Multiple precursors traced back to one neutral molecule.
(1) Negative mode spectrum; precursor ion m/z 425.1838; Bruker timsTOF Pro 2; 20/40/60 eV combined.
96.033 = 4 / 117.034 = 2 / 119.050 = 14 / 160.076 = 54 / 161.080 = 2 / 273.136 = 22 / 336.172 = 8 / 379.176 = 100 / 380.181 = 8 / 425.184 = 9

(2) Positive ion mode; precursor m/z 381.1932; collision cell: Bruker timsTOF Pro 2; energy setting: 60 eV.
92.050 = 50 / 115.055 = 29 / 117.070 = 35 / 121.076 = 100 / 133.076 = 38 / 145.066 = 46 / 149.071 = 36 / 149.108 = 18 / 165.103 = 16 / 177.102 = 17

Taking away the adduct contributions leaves 380.1856 from 425.1838 as [M+HCOO]-, 380.1859 from 381.1932 as [M+H]+.
Q: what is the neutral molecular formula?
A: C21H24N4O3
Q: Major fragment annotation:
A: from the [M+H]+ precursor, 149.071 C8H9N2O+, 145.066 C10H9O+, 133.076 C8H9N2+, 121.076 C7H9N2+, 92.050 C6H6N+
Q: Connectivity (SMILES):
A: C(C)(NC(=O)NCc1cccnc1N1CCOCC1)c1cc2ccccc2o1
Q: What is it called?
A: 3-[1-(1-benzofuran-2-yl)ethyl]-1-{[2-(morpholin-4-yl)pyridin-3-yl]methyl}urea
